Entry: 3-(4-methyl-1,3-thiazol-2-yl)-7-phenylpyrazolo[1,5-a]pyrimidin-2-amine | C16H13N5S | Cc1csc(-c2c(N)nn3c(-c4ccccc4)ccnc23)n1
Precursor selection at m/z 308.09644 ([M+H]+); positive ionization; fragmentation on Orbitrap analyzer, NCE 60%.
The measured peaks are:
INTENSE:
182.07124 / 157.07588 / 100.02138
MODERATE:
308.09625 / 292.07733 / 281.08560 / 267.08252 / 266.07449 / 237.11337 / 236.09302 / 173.07100 / 103.05405 / 73.01051 / 44.97934
FAINT:
226.04347 / 195.07889
